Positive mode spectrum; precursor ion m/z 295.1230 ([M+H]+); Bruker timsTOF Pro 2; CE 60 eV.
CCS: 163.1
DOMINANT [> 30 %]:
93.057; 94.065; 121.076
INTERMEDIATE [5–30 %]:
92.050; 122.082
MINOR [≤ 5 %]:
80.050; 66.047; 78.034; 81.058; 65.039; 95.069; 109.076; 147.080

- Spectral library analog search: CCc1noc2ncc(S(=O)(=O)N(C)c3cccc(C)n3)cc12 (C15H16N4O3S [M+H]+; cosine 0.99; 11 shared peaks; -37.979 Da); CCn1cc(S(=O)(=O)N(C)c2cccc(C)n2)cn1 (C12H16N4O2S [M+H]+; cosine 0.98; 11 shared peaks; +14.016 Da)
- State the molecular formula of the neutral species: C13H18N4O2S
- Identify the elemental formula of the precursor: C13H19N4O2S+
- Exercise: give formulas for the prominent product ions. 121.076 C7H9N2+, 94.065 C6H8N+, 93.057 C6H7N+, 92.050 C6H6N+, 80.050 C5H6N+
- Anyone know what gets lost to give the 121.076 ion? C6H10N2O2S
- Can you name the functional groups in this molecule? sulfonamide, pyridine, imidazole
- Candidate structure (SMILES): CCn1cc(S(=O)(=O)N(C)c2cccc(C)n2)nc1C
